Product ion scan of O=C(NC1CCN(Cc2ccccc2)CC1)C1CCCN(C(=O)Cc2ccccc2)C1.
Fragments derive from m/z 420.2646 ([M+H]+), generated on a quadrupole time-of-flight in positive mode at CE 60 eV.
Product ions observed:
Small peaks [0-5%]:
82.0657
Mid-size peaks [5-30%]:
84.0813, 112.0762, 174.1280
Big peaks [30-100%]:
91.0547
CCS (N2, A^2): 196.1
